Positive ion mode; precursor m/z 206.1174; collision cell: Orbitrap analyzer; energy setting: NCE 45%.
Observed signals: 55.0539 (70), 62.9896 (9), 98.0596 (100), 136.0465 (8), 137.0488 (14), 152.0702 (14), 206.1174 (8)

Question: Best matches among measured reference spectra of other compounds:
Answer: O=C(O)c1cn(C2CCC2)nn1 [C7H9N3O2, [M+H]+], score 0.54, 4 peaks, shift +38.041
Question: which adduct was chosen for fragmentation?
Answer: [M+H-H2O]+
Question: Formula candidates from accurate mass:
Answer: C10H19F2NS (+0.3 ppm), C12H17NO3 (-0.7 ppm), C7H18ClN5O (+3.1 ppm); 4 CHNOPSFCl formulas within 5 ppm
Question: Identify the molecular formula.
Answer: C12H17NO3
Question: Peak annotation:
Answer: 152.0702 C8H10NO2+; 98.0596 C5H8NO+; 55.0539 C4H7+
Question: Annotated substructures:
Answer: carboxylic acid, amide, pyrrolidine
Question: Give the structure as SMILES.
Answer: O=C(O)C1CC=CCC1C(=O)N1CCCC1
